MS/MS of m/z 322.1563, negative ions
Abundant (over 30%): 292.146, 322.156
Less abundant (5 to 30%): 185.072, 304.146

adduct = [M-H]-
candidate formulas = C19H21N3O2 (+0.6 ppm), C9H22FN9OS (-5.0 ppm), C11H22FN5O5 (+9.5 ppm); 29 CHNOPSFCl formulas within 10 ppm
formula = C19H21N3O2
smiles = Cc1cccc2[nH]c(CCC(=O)NC(CO)c3ccccc3)nc12
instrument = Bruker timsTOF Pro 2
collision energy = 20 eV
ccs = 199.8
